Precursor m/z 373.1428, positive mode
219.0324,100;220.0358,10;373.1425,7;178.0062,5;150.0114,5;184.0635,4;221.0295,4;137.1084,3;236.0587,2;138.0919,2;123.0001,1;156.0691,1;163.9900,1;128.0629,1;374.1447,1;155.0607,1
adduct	[M+H]+
neutral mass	372.1353
candidate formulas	C19H21ClN4O2 (+0.6 ppm), C17H20N6O2S (-3.6 ppm), C19H23F3O2S (-4.2 ppm); 102 CHNOPSFCl formulas within 10 ppm
formula	C19H21ClN4O2
fragments	219.0324 C11H8ClN2O+, 137.1084 C8H13N2+
groups	amide; lactam; benzene ring; pyrazole; aryl chloride
smiles	Cn1cc(C(=O)NC2CCC(=O)NC2C2CC2)c(-c2ccccc2Cl)n1
instrument	Bruker timsTOF Pro 2
collision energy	20/40/60 eV combined
ccs	187.6
